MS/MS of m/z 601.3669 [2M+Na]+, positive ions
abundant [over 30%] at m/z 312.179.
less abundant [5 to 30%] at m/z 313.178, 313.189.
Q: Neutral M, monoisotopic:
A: 289.1903
Q: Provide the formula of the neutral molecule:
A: C15H23N5O
Q: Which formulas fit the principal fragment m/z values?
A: 312.179 C15H23N5NaO+
Q: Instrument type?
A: Bruker timsTOF Pro 2
Q: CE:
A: 20 eV
Q: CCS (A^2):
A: 244.8
